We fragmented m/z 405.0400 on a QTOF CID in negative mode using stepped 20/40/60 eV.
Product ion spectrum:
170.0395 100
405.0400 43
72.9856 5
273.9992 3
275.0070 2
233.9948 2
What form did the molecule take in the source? [M-H]-
What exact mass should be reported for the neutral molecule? 406.0478
Precursor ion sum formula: C15H13ClF3N4O2S-
Annotated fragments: 170.0395 C6H8N3OS-
Formula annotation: C15H14ClF3N4O2S
What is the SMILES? O=C(NCc1ccc(Cl)c(C(F)(F)F)c1)Nc1nnc(C2CCCO2)s1
